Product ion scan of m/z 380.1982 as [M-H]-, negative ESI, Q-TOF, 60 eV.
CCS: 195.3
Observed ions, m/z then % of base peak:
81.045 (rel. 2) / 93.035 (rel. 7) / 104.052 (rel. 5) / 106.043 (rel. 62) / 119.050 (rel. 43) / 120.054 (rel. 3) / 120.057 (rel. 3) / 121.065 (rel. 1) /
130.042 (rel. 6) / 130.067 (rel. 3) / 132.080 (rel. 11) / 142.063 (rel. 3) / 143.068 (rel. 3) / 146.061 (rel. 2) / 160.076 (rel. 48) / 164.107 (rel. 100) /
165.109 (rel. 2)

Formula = C22H27N3O3
Smiles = CC(CCc1ccc(O)cc1)NC(=O)NCc1ccc(N2CCCC2=O)cc1
Name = 3-[4-(4-hydroxyphenyl)butan-2-yl]-1-{[4-(2-oxopyrrolidin-1-yl)phenyl]methyl}urea
